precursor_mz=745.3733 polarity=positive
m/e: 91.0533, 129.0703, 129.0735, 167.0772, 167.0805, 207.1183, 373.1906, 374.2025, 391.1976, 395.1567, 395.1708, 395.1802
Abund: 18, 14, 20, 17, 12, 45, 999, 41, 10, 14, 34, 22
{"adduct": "[2M+H]+", "formula": "C24H24N2O2", "smiles": "O=C(CCc1ccc(=O)[nH]c1)NC(c1ccccc1)C1CC1c1ccccc1", "instrument": "Bruker timsTOF Pro 2", "collision_energy": "40 eV", "ccs": "276.4"}
